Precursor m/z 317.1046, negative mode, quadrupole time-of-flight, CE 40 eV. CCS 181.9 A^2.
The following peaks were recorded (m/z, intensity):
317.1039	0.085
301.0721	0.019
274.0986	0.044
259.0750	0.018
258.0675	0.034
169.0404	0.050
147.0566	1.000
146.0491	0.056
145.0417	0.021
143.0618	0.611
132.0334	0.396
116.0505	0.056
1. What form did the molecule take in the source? [M-H]-
2. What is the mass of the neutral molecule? 318.1117
3. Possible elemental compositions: C18H14N4O2 (+0.6 ppm), C12H24F2O3S2 (-5.1 ppm), C15H20F2O3S (+5.5 ppm); 59 CHNOPSFCl formulas within 10 ppm
4. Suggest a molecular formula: C18H14N4O2
5. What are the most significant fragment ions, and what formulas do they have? 169.0404 C10H5N2O-; 147.0566 C8H7N2O-; 146.0491 C8H6N2O-; 143.0618 C9H7N2-; 132.0334 C7H4N2O-
6. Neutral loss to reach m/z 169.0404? C8H8N2O
7. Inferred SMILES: Cn1c(=O)[nH]c2ccc(C(=O)Nc3cnc4ccccc4c3)cc21
